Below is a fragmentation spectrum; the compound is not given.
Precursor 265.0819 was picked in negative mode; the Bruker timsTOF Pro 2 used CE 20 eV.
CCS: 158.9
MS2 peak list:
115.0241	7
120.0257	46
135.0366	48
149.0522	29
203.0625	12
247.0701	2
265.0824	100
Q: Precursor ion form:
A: [M-H]-
Q: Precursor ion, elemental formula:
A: C13H14FN2OS-
Q: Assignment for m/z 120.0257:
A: C7H3FN-
Q: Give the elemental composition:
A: C13H15FN2OS
Q: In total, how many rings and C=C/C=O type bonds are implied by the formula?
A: 7
Q: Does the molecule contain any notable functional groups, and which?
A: alcohol, aniline nitrogen, nitrile, thioether, benzene ring, aryl fluoride
Q: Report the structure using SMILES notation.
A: N#Cc1c(F)cccc1NCC1(O)CCSCC1
